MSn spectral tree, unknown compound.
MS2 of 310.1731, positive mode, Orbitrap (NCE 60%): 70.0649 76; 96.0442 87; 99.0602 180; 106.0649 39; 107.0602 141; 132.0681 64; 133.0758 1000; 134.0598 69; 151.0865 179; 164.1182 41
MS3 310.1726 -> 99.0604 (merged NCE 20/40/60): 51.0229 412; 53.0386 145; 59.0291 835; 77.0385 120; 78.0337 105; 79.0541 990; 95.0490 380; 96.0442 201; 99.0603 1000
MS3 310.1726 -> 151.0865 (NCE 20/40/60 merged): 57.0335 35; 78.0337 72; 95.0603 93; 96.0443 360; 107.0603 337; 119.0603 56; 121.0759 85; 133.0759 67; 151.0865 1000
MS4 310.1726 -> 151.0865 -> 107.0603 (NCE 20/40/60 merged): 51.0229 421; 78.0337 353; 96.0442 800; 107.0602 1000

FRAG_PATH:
C16H22F2N3O+ -(C10H14FN3O)-> C6H8F+
C16H22F2N3O+ -(C8H11F2N)-> C8H11N2O+ -(C2H4O)-> C6H7N2+
In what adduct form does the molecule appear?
[M+H]+
What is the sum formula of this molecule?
C16H21F2N3O
Structure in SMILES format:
CN(C(=O)C1CCC(F)(F)CC1)C1CN(c2ccccn2)C1
